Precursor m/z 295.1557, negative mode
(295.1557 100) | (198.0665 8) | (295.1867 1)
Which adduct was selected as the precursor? [M-H]-
MolecularFormula: C17H20N4O
Annotate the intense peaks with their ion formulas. 198.0665 C11H8N3O-
What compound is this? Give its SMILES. O=C(Nc1cccc(Cn2ccnc2)c1)N1C2CCC1CC2
Instrument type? Orbitrap ID-X
CE: NCE 20%
